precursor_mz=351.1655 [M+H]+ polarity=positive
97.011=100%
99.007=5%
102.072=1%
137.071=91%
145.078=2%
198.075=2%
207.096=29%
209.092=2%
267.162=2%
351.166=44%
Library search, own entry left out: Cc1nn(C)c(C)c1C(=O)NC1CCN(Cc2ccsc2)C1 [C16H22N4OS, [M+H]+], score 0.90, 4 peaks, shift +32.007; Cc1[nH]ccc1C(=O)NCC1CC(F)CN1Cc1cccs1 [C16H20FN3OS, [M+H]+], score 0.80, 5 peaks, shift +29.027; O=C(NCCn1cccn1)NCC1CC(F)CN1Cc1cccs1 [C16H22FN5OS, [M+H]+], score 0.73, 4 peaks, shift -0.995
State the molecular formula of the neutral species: C17H23FN4OS
What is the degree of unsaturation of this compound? 8
Predicted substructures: amide; tertiary amine; pyrrolidine; thiophene; pyrazole
Write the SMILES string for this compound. c1ccc(CN2CC(F)CC2CNC(=O)c2c(C)nn(C)c2C)s1
Which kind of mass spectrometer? Bruker timsTOF Pro 2
CE: stepped 20/40/60 eV
CCS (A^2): 180.7
